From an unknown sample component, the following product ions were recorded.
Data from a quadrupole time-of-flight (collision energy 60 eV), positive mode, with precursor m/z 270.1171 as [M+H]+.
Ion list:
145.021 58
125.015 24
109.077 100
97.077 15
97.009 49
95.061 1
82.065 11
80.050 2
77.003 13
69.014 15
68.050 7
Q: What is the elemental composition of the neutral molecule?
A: C11H13F2N5O
Q: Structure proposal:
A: Cc1n[nH]c(C)c1CNC(=O)c1cc(C(F)F)[nH]n1
